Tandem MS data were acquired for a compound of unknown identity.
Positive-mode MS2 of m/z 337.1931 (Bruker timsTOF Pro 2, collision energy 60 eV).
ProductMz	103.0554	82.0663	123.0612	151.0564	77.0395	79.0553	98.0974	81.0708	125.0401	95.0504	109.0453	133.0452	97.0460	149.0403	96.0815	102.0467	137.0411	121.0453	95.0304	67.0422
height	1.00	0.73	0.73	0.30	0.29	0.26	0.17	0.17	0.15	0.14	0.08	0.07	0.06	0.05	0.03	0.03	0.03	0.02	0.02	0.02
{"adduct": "[M+H]+", "formula": "C18H25FN2O3", "smiles": "c1cc2c(cc1F)CC(NC(=O)N1CCC(C)(OCC)CC1)CO2"}
